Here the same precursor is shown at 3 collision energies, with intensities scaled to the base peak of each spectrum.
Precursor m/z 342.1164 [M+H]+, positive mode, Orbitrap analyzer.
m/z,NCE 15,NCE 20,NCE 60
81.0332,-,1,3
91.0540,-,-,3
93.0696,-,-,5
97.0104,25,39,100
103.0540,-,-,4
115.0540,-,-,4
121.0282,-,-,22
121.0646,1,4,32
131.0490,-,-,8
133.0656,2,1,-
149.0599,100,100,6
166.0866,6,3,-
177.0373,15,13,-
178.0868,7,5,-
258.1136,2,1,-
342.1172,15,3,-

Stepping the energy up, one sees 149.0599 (C9H9O2+) lose its lead to 97.0104 (C5H5S+).
1. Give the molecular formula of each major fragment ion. 177.0373 C10H9OS+; 149.0599 C9H9O2+; 121.0646 C8H9O+; 121.0282 C7H5O2+; 97.0104 C5H5S+
2. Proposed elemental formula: C19H19NO3S
3. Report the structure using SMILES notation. CCOc1ccccc1C(=O)N(Cc1ccoc1)Cc1cccs1
